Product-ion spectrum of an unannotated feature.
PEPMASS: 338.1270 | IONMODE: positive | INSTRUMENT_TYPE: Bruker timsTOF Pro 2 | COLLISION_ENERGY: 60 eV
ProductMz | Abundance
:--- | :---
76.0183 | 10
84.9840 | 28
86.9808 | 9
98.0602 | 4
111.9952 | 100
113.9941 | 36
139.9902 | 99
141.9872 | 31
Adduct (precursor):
[M+H]+
Elemental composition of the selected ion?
C16H21ClN3O3+
Propose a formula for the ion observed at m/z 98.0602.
C5H8NO+
For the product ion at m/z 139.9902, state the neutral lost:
C10H18N2O2
Neutral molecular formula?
C16H20ClN3O3
Annotated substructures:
amide, methoxy, pyridine, pyrrolidine, aryl chloride
Q: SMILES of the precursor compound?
COC1CC(C(=O)N2CCCC2)N(C(=O)c2ccncc2Cl)C1
